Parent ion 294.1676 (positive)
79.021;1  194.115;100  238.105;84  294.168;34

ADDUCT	[M+Na]+
NEUTRAL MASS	271.1784
FORMULA	C14H25NO4
FRAGMENTS	238.105 C10H17NNaO4+; 194.115 C9H17NNaO2+
SMILES	CCOC(=O)C1CCCCC1NC(=O)OC(C)(C)C
INSTRUMENT	Orbitrap ID-X
COLLISION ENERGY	NCE 20%
